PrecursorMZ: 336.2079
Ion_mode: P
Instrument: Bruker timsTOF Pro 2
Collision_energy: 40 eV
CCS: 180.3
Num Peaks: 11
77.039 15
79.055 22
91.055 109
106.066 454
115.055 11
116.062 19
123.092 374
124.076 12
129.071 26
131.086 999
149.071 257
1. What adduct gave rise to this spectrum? [M+H]+
2. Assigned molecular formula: C21H25N3O
3. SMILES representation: Cc1cccc(CNC(=O)N(C2CC2)C2CCCc3ccccc32)n1
